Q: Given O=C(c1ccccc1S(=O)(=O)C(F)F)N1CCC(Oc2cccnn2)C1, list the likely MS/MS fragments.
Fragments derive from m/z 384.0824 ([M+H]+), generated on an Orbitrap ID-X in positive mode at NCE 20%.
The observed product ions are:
LARGE, > 30 %: 218.992 [C8H5F2O3S+]	288.051 [C12H12F2NO3S+] | MEDIUM, 5–30 %: 97.039 [C4H5N2O+]	168.995 [C7H5O3S+]	170.991 [C7H4FO2S+]	384.083 [C16H16F2N3O4S+] | SMALL, ≤ 5 %: 70.065 [C4H8N+]
